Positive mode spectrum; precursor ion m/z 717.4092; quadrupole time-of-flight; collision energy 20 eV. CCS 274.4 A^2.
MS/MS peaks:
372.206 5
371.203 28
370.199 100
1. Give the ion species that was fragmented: [2M+Na]+
2. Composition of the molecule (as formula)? C20H29NO4
